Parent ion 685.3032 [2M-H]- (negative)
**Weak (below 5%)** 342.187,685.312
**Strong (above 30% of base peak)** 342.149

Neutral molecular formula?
C16H18FN7O
Annotated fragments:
342.149 C16H17FN7O-
Sum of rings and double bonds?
11
MS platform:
Bruker timsTOF Pro 2
Which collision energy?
20 eV
Collision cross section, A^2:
262.8
